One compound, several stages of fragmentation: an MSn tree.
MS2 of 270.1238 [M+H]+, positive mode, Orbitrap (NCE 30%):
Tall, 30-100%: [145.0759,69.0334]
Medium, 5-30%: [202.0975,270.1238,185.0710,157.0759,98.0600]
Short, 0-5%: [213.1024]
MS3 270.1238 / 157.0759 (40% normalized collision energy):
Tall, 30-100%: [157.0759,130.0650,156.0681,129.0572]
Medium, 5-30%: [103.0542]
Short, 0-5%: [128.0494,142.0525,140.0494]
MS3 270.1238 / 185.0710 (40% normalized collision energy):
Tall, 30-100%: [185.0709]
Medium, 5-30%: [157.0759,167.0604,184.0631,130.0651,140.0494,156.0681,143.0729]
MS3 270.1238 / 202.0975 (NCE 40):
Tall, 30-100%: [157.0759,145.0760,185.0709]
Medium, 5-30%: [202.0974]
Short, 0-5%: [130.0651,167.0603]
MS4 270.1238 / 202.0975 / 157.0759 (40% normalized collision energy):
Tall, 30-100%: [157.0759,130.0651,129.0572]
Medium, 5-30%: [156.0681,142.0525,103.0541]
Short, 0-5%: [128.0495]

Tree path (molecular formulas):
C15H16N3O2+, minus C5H7NO2 gives C10H9N2+
C15H16N3O2+, minus C4H7NO gives C11H9N2O+
C15H16N3O2+, minus C4H4O gives C11H12N3O+, minus CH3NO gives C10H9N2+
{"formula": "C15H15N3O2", "smiles": "c1ccnc2cccc(NC(=O)CNC(=O)C3CC3)c12"}
